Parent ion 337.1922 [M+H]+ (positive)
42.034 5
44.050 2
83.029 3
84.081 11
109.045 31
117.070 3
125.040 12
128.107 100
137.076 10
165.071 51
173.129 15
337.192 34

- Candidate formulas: C18H25FN2O3 (0.0 ppm), C16H27F3N2S (+0.7 ppm), C19H29O3P (-1.5 ppm); 16 CHNOPSFCl formulas within 5 ppm
- Proposed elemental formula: C18H25FN2O3
- Fragment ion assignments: 165.071 C10H10FO+; 128.107 C7H14NO+; 109.045 C7H6F+
- Is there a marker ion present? 109.045 = fluorobenzyl
- Any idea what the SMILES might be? CC(C)(C(=O)NC1CCCOc2cc(F)ccc21)N1CCOCC1
- Instrument: Orbitrap ID-X, MSn scans merged into one pseudo-MS2
- Energy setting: NCE 20/30/40/60 merged
